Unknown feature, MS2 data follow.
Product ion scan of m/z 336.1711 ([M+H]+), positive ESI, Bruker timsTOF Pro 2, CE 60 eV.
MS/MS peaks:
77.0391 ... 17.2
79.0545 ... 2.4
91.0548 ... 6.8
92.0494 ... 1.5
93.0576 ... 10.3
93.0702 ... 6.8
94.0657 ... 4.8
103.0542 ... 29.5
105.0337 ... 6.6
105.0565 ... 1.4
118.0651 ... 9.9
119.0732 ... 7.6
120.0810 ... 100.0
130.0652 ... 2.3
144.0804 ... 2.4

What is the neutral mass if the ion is [M+H]+? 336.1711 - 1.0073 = 335.1638 Da.
Considering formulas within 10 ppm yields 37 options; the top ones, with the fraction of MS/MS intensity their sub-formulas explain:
C20H21N3O2 +1.3 ppm, 100%
C17H22FN3O3 -2.1 ppm, 100%
C15H22ClN7 +3.9 ppm, 100%
The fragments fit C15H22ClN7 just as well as C20H21N3O2, but the true formula is C20H21N3O2 (+1.3 ppm, RDBE 12).
Fragment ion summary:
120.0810 C8H10N+, loss of C12H12N2O2
119.0732 C8H9N+, loss of C12H13N2O2
118.0651 C8H8N+, loss of C12H14N2O2
103.0542 C8H7+, loss of C12H15N3O2
93.0576 C6H7N+, loss of C14H15N2O2
91.0548 C7H7+, loss of C13H15N3O2; benzyl/tropylium
77.0391 C6H5+, loss of C14H17N3O2; phenyl
Fragments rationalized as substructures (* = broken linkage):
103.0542 *c1cccc(C(*)C)c1
93.0576 *Nc1cccc(*)c1
77.0391 *c1ccccc1
The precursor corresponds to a C20H21N3O2 species with structure c1(-c2cc(CNC(C)c3cccc(NC(C)=O)c3)no2)ccccc1.
